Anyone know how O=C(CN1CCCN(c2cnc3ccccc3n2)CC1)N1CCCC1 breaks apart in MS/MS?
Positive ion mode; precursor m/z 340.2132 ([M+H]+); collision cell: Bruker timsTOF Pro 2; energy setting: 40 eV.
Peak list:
dominant, > 30 %:
198.1030 [C12H12N3+]; 186.1031 [C11H12N3+]
intermediate, 5–30 %:
158.0717 [C9H8N3+]; 172.0876 [C10H10N3+]; 241.1454 [C14H17N4+]; 84.0808 [C5H10N+]; 196.0876 [C12H10N3+]; 167.1181 [C9H15N2O+]; 169.1340 [C9H17N2O+]; 72.0809 [C4H10N+]; 70.0652 [C4H8N+]; 131.0604 [C8H7N2+]
minor, ≤ 5 %:
184.0873 [C11H10N3+]; 96.0812 [C6H10N+]; 129.0452 [C8H5N2+]; 145.0765
Ion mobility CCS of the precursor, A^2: 179.7
